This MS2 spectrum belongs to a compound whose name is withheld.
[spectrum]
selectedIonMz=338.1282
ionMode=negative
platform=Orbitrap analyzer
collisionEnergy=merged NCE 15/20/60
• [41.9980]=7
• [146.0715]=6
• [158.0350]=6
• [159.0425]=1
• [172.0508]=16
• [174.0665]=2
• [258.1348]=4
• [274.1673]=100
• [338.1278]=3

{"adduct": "[M-H]-", "formula": "C14H21N5O3S", "rdbe": "7", "groups": "tertiary amine, aniline nitrogen, sulfonamide, urea, benzene ring, piperazine", "smiles": "N1(C(=O)Nc2ccc3c(c2)N(C)S(=O)(=O)N3C)CCN(C)CC1"}
